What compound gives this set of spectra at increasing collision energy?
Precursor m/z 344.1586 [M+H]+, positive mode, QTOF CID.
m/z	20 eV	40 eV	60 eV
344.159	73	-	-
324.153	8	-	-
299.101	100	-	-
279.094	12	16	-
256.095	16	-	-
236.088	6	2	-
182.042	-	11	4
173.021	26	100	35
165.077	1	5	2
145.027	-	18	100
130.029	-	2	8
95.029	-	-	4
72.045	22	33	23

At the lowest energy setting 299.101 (C14H14F3N2O2+) is the base peak; at the highest, 145.027 (C7H4F3+) is.
{"fragments": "299.101 C14H14F3N2O2+, 279.094 C14H13F2N2O2+, 256.095 C13H13F3NO+, 173.021 C8H4F3O+, 145.027 C7H4F3+, 72.045 C3H6NO+", "formula": "C16H20F3N3O2", "smiles": "CN(C)C(=O)NC1CCN(C(=O)c2ccccc2C(F)(F)F)CC1"}
